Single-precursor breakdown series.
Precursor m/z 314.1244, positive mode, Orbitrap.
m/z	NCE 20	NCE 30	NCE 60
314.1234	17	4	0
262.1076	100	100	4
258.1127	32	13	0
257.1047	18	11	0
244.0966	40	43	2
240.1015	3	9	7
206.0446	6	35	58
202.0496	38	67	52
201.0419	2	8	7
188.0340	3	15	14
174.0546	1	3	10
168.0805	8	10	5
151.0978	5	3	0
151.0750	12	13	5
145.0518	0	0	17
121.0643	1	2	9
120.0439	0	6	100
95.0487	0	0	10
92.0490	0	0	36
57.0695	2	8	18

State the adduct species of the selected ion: [M+H]+. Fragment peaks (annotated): 262.1076 C15H12N5+, 244.0966 C14H14NO3+, 206.0446 C11H4N5+, 202.0496 C11H8NO3+, 188.0340 C10H6NO3+, 174.0546 C10H8NO2+, 57.0695 C4H9+. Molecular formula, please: C15H15N5O3. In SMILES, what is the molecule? CCCCn1c(=O)c(C(=O)c2nn[nH]n2)c(O)c2ccccc21. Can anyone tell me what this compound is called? 1-butyl-4-hydroxy-3-(1H-tetraazol-5-ylcarbonyl)-2(1H)-quinolinone.
